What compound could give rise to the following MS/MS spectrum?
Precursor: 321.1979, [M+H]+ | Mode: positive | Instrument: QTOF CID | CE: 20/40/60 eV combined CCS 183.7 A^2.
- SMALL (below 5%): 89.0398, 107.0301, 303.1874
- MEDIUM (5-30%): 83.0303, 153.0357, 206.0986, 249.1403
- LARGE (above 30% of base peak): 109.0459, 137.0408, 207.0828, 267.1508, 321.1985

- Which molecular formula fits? C18H25FN2O2
- Compound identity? [(1-{3-[(cyclopropylmethoxy)methyl]-4-fluorobenzoyl}pyrrolidin-3-yl)methyl](methyl)amine
- Structure, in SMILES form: CNCC1CCN(C(=O)c2ccc(F)c(COCC3CC3)c2)C1
